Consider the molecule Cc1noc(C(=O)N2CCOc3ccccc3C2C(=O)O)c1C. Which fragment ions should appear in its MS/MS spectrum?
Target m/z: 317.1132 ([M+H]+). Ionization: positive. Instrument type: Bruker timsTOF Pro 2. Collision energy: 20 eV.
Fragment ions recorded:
strong (>30%): 167.082 271.108
medium (5-30%): 124.039 133.029
Ion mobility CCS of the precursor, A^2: 169.3
